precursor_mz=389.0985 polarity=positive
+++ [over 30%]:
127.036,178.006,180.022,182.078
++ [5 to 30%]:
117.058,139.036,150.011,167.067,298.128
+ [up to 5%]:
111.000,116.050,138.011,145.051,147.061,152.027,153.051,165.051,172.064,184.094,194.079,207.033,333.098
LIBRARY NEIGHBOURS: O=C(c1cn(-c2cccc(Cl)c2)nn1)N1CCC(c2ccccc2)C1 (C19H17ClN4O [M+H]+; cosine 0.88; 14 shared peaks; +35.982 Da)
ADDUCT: [M+H]+
CANDIDATE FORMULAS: C19H15ClF2N4O (+2.5 ppm), C11H19ClF6N4S (-2.8 ppm), C12H17FN8O2S2 (+3.2 ppm), C19H12F4N4O (-9.0 ppm); 183 CHNOPSFCl formulas within 10 ppm
FORMULA: C19H15ClF2N4O
FRAGMENTS: 184.094 C10H12F2N+; 182.078 C10H10F2N+; 167.067 C10H9F2+; 139.036 C8H5F2+; 127.036 C7H5F2+
SMILES: O=C(c1cn(-c2cccc(Cl)c2)nn1)N1CCC(c2c(F)cccc2F)C1
INSTRUMENT: Bruker timsTOF Pro 2
COLLISION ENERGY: 40 eV
CCS: 191.7
